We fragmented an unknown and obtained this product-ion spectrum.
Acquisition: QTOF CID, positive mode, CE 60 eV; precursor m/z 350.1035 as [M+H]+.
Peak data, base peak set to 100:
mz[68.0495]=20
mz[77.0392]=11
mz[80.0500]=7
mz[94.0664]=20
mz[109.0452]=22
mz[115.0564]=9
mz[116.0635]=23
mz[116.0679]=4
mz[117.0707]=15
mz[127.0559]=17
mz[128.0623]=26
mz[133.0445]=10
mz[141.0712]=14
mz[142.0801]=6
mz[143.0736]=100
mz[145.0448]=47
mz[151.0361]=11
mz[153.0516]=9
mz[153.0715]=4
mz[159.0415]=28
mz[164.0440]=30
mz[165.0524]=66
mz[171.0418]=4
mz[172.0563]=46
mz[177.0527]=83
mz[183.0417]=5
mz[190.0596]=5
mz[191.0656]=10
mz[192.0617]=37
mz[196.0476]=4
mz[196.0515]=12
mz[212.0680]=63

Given [M+H]+, one obtains M = 350.1035 - 1.0073 = 349.0962 Da.
formula_candidates=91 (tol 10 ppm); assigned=C15H18F3NO3S; error=+0.8 ppm; rdbe=6
With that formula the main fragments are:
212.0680 C11H9F3N+, loss of C4H10O3S
192.0617 C11H8F2N+, loss of C4H11FO3S
183.0417 C10H6F3+, loss of C5H13NO3S
159.0415 C8H6F3+, loss of C7H13NO3S
153.0516 C9H7F2+, loss of C6H12FNO3S
133.0445 C9H6F+, loss of C6H13F2NO3S
128.0623 C10H8+, loss of C5H11F3NO3S
109.0452 C7H6F+, loss of C8H13F2NO3S
68.0495 C4H6N+, loss of C11H13F3O3S
Cleaved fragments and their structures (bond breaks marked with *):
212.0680 *C1CC(c2ccc(C(F)(F)F)cc2)N(*)C1
159.0415 *C(*)c1ccc(C(F)(F)F)cc1
What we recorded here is 1-[(1-methylcyclopropyl)sulfonyl]-5-[4-(trifluoromethyl)phenyl]pyrrolidin-3-ol, with formula C15H18F3NO3S and SMILES CC1(S(=O)(=O)N2CC(O)CC2c2ccc(C(F)(F)F)cc2)CC1.
